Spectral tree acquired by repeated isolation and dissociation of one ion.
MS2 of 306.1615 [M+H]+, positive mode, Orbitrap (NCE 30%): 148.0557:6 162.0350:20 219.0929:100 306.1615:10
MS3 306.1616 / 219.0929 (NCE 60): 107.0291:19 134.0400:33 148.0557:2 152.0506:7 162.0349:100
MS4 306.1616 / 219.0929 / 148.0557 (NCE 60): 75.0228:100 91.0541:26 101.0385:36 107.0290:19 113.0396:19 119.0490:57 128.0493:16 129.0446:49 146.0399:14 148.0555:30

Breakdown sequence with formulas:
C16H21FN3O2+, minus C4H9NO gives C12H12FN2O+
- Determine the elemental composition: C16H20FN3O2
- Structure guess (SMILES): O=C(NCCCN1CCOCC1)c1cc2cc(F)ccc2[nH]1
